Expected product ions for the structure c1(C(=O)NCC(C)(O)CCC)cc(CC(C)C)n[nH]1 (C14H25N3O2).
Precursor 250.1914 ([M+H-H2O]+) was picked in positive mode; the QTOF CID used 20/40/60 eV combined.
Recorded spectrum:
80.0369:8[C4H4N2+] 108.0322:14[C5H4N2O+] 151.0871:100[C8H11N2O+] 168.1136:21[C8H14N3O+] 250.1919:9[C14H24N3O+]
CCS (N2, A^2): 165.3
